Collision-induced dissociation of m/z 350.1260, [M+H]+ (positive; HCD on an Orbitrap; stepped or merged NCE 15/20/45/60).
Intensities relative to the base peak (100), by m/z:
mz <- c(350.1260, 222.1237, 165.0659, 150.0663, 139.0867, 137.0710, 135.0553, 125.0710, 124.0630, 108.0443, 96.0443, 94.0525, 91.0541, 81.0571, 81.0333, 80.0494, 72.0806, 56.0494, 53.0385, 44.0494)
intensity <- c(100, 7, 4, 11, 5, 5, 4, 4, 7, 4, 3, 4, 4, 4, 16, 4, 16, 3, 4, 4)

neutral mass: 349.1193
precursor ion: C17H21ClN3O3+
fragments: 222.1237 C11H16N3O2+; 150.0663 C7H8N3O+; 139.0867 C7H11N2O+; 81.0333 C5H5O+; 72.0806 C4H10N+
formula: C17H20ClN3O3
rdbe: 9
groups: tertiary amine, benzene ring, pyrrolidine, aryl chloride
smiles: Cc1nnc(C23COCC2CN(CCOc2ccc(Cl)cc2)C3)o1
